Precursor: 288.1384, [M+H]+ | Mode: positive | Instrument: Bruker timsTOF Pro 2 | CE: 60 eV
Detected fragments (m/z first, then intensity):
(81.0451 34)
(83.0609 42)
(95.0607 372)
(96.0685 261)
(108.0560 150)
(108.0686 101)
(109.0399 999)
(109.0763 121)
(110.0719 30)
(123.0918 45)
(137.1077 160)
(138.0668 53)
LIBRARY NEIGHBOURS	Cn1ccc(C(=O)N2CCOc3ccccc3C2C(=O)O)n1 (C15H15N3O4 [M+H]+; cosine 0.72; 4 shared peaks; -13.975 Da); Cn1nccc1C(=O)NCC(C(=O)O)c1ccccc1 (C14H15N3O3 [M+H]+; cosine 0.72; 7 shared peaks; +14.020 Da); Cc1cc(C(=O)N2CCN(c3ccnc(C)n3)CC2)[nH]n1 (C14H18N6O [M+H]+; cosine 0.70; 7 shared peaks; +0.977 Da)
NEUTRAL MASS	287.1304
FORMULA	C12H21N3O3S
SMILES	CCn1nc(C)cc1C(=O)NC(C)CS(=O)(=O)CC
NAME	N-[1-(ethanesulfonyl)propan-2-yl]-1-ethyl-3-methyl-1H-pyrazole-5-carboxamide
